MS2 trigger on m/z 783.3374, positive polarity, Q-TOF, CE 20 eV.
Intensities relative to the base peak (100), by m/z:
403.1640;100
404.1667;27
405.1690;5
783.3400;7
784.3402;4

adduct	[2M+Na]+
neutral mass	380.1736
formula	C22H24N2O4
